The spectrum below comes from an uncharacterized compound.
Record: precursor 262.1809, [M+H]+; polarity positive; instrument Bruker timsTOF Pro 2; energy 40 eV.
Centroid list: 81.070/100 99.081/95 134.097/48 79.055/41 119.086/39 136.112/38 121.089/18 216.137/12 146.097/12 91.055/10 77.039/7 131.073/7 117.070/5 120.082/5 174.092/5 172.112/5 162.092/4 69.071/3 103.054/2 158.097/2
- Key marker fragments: 77.039 = phenyl
- Assigned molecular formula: C16H23NO2
- Substructures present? amide; benzene ring
- Compound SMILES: Cc1cc(C)c(NC(=O)C2CC(C)CCO2)c(C)c1
